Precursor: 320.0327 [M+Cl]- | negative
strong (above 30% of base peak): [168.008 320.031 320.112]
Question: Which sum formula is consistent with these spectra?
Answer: C10H12ClN5O3
Question: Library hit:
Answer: Cladribine
Question: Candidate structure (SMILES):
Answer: Nc1nc(Cl)nc2c1ncn2C1CC(O)C(CO)O1
Question: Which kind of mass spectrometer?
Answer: Orbitrap ID-X
Question: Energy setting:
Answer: merged NCE 15/20/60
